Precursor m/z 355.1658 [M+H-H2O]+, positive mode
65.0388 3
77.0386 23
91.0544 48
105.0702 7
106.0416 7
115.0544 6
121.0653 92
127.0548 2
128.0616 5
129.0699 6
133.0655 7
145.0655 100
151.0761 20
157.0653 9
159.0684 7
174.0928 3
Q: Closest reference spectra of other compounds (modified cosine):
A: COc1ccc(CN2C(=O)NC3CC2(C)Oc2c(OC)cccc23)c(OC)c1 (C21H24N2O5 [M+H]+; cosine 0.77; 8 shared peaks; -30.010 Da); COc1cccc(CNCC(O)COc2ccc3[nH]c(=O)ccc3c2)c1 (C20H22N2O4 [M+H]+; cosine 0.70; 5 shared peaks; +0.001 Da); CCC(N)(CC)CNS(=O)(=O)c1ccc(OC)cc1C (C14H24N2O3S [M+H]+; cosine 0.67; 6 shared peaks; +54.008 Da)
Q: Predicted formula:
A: C20H24N2O5
Q: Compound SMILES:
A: COc1cc(CNC2CCN(C(=O)c3ccoc3)CC2)cc2c1OCCO2
Q: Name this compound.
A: 1-(furan-3-carbonyl)-N-[(8-methoxy-2,3-dihydro-1,4-benzodioxin-6-yl)methyl]piperidin-4-amine
Q: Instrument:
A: Bruker timsTOF Pro 2
Q: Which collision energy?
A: 60 eV
Q: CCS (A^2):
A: 180.1
